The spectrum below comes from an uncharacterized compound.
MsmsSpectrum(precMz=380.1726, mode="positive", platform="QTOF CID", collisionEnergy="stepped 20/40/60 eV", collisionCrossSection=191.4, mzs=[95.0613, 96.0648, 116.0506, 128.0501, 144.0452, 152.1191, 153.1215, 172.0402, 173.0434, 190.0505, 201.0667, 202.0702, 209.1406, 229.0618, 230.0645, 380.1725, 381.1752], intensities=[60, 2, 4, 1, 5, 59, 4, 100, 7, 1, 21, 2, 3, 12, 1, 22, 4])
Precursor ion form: [M+H]+. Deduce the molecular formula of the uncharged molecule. C20H21N5O3. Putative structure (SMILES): Cn1ccnc1CN(C(=O)CNC(=O)c1cnc2ccccc2c1O)C1CC1.
